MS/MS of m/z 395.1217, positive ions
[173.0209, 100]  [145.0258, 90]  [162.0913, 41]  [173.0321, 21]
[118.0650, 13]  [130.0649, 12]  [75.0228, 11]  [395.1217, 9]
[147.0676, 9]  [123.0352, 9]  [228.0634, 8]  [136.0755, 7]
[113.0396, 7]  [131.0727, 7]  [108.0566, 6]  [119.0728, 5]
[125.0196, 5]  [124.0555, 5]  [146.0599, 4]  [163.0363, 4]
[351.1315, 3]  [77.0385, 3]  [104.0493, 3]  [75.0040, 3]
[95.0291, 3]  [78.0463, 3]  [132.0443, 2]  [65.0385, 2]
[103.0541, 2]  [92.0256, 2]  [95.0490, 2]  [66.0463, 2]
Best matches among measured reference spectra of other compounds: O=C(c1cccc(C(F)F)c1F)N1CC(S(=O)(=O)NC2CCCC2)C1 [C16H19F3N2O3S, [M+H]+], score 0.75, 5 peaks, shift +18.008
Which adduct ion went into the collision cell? [M+H]+
Neutral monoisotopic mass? 394.1140
Which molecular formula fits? C19H17F3N2O4
Major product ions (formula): 173.0209 C8H4F3O+; 162.0913 C10H12NO+; 145.0258 C7H4F3+
Substructure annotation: amide, methoxy, carbamate, benzene ring, trifluoromethyl
Give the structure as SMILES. c1(C(=O)NCC2CN(c3ccc(OC)cc3)C(=O)O2)cccc(C(F)(F)F)c1
Instrument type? Orbitrap ID-X, MSn scans merged into one pseudo-MS2
Energy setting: merged NCE 20/30/40/60
